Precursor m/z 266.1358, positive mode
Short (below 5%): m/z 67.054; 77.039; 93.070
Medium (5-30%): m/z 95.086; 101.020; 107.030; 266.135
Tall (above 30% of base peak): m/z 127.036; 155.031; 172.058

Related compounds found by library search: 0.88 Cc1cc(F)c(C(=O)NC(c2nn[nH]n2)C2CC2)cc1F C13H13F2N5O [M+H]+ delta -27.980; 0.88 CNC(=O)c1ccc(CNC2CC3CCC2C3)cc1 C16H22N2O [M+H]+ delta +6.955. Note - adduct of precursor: [M+H-H2O]+. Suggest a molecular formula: C15H19F2NO2. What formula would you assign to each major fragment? 172.058 C8H8F2NO+, 155.031 C8H5F2O+, 127.036 C7H5F2+. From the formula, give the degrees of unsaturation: 6. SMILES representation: Cc1cc(C(=O)NC2CCCC2(C)CO)c(F)cc1F. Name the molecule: 2,4-difluoro-N-[2-(hydroxymethyl)-2-methylcyclopentyl]-5-methylbenzamide. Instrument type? Bruker timsTOF Pro 2. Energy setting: 20/40/60 eV combined. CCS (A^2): 157.5.
